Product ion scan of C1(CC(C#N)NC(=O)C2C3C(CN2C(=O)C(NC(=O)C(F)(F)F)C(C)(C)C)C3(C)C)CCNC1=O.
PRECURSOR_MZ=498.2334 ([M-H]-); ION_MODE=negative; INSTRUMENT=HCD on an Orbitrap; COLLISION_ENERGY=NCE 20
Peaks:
208.0582[6%]; 249.1599[21%]; 262.1550[10%]; 289.1659[8%]; 401.2180[4%]; 471.2205[100%]; 498.2312[49%]
